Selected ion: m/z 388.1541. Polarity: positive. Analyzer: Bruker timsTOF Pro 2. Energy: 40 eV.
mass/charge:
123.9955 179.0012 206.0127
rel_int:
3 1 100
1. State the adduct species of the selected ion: [M+H]+
2. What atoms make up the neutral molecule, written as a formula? C19H22ClN5O2
3. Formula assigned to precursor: C19H23ClN5O2+
4. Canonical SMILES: O=C(c1cc(Cl)ccc1-n1cncn1)N1CCCC(C(=O)N2CCCC2)C1
